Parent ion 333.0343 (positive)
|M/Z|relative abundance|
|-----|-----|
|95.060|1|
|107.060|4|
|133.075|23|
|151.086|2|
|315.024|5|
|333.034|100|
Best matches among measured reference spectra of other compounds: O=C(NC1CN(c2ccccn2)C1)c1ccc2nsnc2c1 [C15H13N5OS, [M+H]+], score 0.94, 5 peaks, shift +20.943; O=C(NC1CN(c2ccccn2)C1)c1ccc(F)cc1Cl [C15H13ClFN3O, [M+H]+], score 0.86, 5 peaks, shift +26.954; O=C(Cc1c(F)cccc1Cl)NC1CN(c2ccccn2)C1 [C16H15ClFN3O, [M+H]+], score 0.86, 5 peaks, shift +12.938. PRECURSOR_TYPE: [M+H]+. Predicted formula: C14H13BrN4O. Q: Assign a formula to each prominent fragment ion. 315.024 C14H12BrN4+; 133.075 C8H9N2+; 107.060 C6H7N2+. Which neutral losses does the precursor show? H2O (water) to 315.024. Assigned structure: O=C(NC1CN(c2ccccn2)C1)c1cncc(Br)c1. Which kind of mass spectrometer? Orbitrap ID-X. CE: NCE 20.
